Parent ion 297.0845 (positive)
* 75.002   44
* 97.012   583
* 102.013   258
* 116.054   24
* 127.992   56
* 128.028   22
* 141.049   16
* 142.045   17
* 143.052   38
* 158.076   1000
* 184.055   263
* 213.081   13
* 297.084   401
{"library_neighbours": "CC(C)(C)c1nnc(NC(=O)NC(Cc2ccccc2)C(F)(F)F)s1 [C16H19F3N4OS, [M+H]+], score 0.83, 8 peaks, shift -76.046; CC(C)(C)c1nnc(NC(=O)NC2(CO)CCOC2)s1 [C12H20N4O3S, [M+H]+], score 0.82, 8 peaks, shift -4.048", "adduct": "[M+H]+", "formula": "C12H16N4OS2", "smiles": "CC(C)(C)c1nnc(NC(=O)NCc2cccs2)s1", "instrument": "Bruker timsTOF Pro 2", "collision_energy": "stepped 20/40/60 eV", "ccs": "170.9"}
